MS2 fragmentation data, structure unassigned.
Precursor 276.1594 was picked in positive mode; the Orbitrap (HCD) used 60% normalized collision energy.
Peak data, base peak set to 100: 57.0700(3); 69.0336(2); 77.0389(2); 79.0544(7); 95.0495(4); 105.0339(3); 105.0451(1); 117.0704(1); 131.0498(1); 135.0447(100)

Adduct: [M+H]+
Formula: C16H21NO3
Smiles: CC(C)CNC(=O)C=CCCc1ccc2c(c1)OCO2
Name: 4,5-Dihydropiperlonguminine
Main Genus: Piper
